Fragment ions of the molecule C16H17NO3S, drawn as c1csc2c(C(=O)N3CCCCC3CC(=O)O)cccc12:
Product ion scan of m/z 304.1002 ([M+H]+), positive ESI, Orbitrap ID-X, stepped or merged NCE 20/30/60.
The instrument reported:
-----
161.006|1.00
151.021|0.39
84.081|0.16
244.079|0.16
286.090|0.06
133.011|0.06
304.101|0.05
126.091|0.03
89.038|0.02
-----
